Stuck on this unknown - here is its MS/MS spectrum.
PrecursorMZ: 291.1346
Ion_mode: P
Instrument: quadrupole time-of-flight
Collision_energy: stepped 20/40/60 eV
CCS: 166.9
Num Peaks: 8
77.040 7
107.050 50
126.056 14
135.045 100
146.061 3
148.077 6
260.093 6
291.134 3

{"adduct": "[M+H]+", "neutral_mass": "290.1267", "formula": "C15H18N2O4", "rdbe": "8", "groups": "carboxylic acid, amide, benzene ring", "smiles": "CNC(=O)C1(C(=O)N(C)Cc2ccc(C(=O)O)cc2)CC1"}
